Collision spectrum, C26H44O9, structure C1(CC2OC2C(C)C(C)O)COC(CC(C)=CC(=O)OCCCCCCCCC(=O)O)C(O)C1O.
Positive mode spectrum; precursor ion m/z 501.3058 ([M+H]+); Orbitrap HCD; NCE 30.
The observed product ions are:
major [>30%] | 97.0643 [C6H9O+] / 111.0436 [C6H7O2+] / 137.0957 [C9H13O+] / 167.1062 [C10H15O2+] / 179.0699 [C10H11O3+] / 193.0854 [C11H13O3+] / 209.1169 [C12H17O3+] / 291.1586 [C17H23O4+]
